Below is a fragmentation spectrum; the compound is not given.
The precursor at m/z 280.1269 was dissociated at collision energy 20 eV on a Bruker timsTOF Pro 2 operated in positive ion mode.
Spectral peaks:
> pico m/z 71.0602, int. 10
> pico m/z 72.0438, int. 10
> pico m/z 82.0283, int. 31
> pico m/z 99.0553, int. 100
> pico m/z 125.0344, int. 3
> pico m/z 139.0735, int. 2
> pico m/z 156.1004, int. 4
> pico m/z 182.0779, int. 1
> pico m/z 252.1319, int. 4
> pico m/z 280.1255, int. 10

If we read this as [M+H]+, the neutral should be 280.1269 - 1.0073 = 279.1196 Da.
Considering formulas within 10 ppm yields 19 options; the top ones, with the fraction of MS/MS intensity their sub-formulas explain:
C11H16F3N3O2 +0.6 ppm, 99%
C9H13N9O2 +1.4 ppm, 100%
C8H17N5O6 +6.2 ppm, 98%
C13H17N3O4 -8.2 ppm, 99%
C10H22N3O2PS +9.3 ppm, 100%
Explained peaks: C11H16F3N3O2 ties C9H13N9O2. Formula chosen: C11H16F3N3O2 (+0.6 ppm, RDBE 4).
Given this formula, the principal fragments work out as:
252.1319 C10H17F3N3O+, loss of carbon monoxide (CO)
156.1004 C6H13F3N+, loss of C5H4N2O2
125.0344 C5H5N2O2+, loss of C6H12F3N
99.0553 C4H7N2O+, loss of C7H10F3NO
82.0283 C4H4NO+, loss of C7H13F3N2O
71.0602 C3H7N2+, loss of C8H10F3NO2
The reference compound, CCC(C)C(NC(=O)Nc1conc1C)C(F)(F)F, has the formula C11H16F3N3O2.
